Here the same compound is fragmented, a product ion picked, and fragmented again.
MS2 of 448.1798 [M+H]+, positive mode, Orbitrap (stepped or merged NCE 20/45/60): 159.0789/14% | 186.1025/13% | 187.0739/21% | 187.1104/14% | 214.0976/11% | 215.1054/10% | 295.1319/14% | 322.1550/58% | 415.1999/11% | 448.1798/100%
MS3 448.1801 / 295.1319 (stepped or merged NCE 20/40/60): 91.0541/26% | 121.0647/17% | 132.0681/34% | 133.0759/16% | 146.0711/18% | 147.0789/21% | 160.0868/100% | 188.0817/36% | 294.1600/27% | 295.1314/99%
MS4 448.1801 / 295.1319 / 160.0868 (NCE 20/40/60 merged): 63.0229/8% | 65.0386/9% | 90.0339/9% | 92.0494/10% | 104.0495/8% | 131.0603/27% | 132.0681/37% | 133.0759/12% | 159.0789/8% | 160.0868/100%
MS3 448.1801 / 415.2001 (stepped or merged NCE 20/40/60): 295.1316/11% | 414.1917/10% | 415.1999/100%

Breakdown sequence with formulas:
C24H26N5O2S+, minus C7H9N2S gives C17H17N3O2+, minus C8H7O2 gives C9H10N3+
C24H26N5O2S+, minus HS gives C24H25N5O2+
Composition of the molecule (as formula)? C24H25N5O2S. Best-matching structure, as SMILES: CCn1c(CSc2nccc(C)n2)nc2cc(NC(=O)COc3cccc(C)c3)ccc21.
